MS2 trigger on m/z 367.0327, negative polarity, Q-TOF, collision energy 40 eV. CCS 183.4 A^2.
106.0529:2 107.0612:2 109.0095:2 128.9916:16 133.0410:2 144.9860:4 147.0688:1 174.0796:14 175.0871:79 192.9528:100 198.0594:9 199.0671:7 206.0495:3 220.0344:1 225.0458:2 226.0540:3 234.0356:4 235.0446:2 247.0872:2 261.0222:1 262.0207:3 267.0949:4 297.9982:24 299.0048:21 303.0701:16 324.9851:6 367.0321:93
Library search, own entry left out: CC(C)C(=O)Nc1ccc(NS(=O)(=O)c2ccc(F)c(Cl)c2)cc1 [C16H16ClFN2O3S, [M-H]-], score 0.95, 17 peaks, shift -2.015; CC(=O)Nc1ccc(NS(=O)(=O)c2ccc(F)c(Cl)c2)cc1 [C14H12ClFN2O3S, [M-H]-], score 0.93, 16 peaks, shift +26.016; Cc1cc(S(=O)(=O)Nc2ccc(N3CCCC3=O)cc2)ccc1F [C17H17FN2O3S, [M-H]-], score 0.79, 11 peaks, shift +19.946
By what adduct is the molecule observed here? [M-H]-
Determine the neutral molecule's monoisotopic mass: 368.0398
What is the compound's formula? C16H14ClFN2O3S
What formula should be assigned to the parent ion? C16H13ClFN2O3S-
Putative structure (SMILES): O=C(Nc1ccc(NS(=O)(=O)c2ccc(F)c(Cl)c2)cc1)C1CC1
